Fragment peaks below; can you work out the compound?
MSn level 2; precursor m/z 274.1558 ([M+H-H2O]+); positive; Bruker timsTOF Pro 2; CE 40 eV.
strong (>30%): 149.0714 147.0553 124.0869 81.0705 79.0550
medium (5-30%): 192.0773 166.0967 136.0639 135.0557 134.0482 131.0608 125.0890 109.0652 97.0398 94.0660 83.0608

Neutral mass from [M+H-H2O]+: 274.1558 + 17.0033 = 291.1591 Da.
The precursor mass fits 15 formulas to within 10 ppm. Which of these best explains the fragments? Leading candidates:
C15H21N3O3 +2.7 ppm, 97%
C10H22ClN7O +5.7 ppm, 75%
C9H22N7O2P +6.3 ppm, 75%
C8H18FN9O2 +8.0 ppm, 75%
The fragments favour C15H21N3O3 (+2.7 ppm; RDBE 7).
Fragment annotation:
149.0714 C8H9N2O+, loss of C7H11NO
147.0553 C8H7N2O+, loss of C7H13NO
124.0869 C6H10N3+, loss of C9H10O2
81.0705 C6H9+, loss of C9H11N3O2
79.0550 C6H7+, loss of C9H13N3O2
The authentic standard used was 3-cyclopropyl-3-hydroxy-1-[2-(6-hydroxypyridazin-3-yl)pyrrolidin-1-yl]butan-1-one, C15H21N3O3, SMILES CC(O)(CC(=O)N1CCCC1c1ccc(O)nn1)C1CC1.
